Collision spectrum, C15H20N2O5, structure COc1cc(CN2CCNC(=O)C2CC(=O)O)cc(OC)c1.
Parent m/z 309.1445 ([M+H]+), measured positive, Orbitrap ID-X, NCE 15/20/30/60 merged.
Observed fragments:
**short [≤ 5 %]** 231.113 [C13H15N2O2+], 105.044 [C6H5N2+], 72.044 [C3H6NO+], 93.070 [C7H9+], 199.086 [C12H11N2O+]
**medium [5–30 %]** 91.054 [C7H7+], 121.064 [C8H9O+], 95.049 [C6H7O+], 200.094 [C12H12N2O+], 77.038 [C6H5+], 178.086 [C10H12NO2+], 108.057 [C7H8O+]
**tall [> 30 %]** 151.075 [C9H11O2+], 249.123 [C13H17N2O3+], 309.144 [C15H21N2O5+]
